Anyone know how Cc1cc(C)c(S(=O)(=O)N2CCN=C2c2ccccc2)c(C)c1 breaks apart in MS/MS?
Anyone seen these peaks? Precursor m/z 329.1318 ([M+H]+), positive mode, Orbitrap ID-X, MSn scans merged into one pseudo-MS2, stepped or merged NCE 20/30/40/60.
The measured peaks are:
mz,intensity,formula
42.0338,14,C2H4N+
51.0229,15,
65.0385,40,
77.0385,22,C6H5+
78.0463,12,C6H6+
79.0541,11,C6H7+
91.0541,87,
95.0490,11,
103.0541,16,C8H7+
104.0494,27,C7H6N+
104.0619,15,C8H8+
107.0490,58,
109.1011,10,
119.0853,74,C9H11+
121.0647,10,
122.0725,39,
137.0959,67,
145.0759,100,C9H9N2+
147.0913,16,C9H11N2+
329.1309,23,C18H21N2O2S+
